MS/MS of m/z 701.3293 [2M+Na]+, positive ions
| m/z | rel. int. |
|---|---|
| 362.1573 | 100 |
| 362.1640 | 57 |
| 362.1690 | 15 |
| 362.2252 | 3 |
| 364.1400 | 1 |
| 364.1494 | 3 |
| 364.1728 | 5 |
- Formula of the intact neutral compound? C18H21N5O2
- Instrument: Bruker timsTOF Pro 2
- CE: 20 eV
- CCS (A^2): 271.3
